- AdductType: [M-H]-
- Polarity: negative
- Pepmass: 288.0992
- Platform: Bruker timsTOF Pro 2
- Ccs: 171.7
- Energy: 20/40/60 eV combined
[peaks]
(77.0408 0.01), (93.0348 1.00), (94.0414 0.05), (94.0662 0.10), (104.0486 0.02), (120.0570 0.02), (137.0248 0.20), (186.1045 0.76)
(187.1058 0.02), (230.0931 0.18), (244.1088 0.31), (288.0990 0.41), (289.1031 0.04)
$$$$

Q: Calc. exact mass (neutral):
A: 289.1063
Q: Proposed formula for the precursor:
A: C14H14N3O4-
Q: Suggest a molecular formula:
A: C14H15N3O4
Q: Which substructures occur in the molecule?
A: carboxylic acid, amide, benzene ring, pyrazole
Q: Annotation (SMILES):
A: O(CC(=O)Nc1c(C)n[nH]c1C)c1cccc(C(=O)O)c1
Q: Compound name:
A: 3-{[(3,5-dimethyl-1H-pyrazol-4-yl)carbamoyl]methoxy}benzoic acid
